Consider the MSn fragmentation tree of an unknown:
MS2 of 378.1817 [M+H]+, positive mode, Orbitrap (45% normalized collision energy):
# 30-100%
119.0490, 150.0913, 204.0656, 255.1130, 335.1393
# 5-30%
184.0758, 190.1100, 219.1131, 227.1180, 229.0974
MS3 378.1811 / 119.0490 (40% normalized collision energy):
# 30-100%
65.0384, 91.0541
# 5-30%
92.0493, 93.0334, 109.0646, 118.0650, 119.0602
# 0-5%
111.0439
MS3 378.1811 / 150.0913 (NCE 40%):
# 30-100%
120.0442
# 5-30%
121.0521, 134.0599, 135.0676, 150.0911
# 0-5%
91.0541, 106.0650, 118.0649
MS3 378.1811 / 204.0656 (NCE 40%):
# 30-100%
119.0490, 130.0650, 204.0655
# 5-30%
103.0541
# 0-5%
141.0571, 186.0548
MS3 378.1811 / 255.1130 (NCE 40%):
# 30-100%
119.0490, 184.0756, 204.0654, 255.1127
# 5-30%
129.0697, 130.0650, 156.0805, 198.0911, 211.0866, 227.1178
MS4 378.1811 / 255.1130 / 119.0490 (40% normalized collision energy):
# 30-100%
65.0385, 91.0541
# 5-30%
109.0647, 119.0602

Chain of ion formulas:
C22H24N3O3+, minus C14H17N3O2 gives C8H7O+
C22H24N3O3+, minus C13H12N2O2 gives C9H12NO+
C22H24N3O3+, minus C7H9NO gives C15H15N2O2+, minus C7H8N2O gives C8H7O+
1. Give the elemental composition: C22H23N3O3
2. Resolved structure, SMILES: c1cc(-c2cc(C(=O)N3CCN(c4ccccc4OC)CC3)no2)ccc1C
